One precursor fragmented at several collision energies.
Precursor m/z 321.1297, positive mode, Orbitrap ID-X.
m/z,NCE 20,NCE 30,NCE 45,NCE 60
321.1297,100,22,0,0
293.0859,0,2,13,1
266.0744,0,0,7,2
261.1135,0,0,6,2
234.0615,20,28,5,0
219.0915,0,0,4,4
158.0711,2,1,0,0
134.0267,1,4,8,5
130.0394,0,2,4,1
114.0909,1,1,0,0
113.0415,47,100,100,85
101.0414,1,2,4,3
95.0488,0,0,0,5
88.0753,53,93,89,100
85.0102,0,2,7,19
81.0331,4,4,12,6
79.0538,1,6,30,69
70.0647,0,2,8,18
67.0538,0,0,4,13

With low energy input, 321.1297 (C13H25N2O3S2+) is the prominent product ion; with high energy input, 88.0753 (C4H10NO+) is.
- In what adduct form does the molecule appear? [M+H]+
- Which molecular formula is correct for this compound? C13H24N2O3S2
- Canonical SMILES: O=S(=O)(NCC1(N2CCOCC2)CCSCC1)C1CC1
